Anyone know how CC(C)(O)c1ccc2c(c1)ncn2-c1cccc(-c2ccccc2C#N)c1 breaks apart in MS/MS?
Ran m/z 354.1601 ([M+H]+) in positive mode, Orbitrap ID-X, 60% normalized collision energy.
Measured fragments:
moderate [5 to 30%] at m/z 59.049 [C3H7O+], 336.150 [C23H18N3+], 354.160 [C23H20N3O+].
major [over 30%] at m/z 296.119 [C20H14N3+], 338.129 [C22H16N3O+].
